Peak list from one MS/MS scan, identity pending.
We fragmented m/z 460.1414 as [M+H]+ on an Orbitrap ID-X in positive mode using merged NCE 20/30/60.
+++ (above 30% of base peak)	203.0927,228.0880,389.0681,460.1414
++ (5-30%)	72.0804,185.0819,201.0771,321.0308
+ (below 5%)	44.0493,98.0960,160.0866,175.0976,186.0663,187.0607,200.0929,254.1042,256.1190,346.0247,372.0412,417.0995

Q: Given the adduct [M+H]+, what is the neutral mass? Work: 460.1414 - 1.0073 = 459.1341 Da.
Of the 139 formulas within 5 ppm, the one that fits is C21H23Cl2N7O (0.0 ppm, RDBE 13).
Which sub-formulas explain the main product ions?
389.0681 C17H15Cl2N6O+, loss of C4H9N
228.0880 C11H10N5O+, loss of C10H14Cl2N2
175.0976 C9H11N4+, loss of C12H13Cl2N3O
98.0960 C6H12N+, loss of C15H12Cl2N6O
72.0804 C4H10N+, loss of C17H14Cl2N6O
Fragmentation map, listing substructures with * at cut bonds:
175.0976 *c1cnc(N2CCN(*)CC2)nc1C
98.0960 *CCN(CC)CC*
Class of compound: Diazinanes / Piperazines
Candidate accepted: CCN1CCN(c2ncc(-c3cc(=O)nc(Nc4cc(Cl)cc(Cl)c4)[nH]3)c(C)n2)CC1, C21H23Cl2N7O.
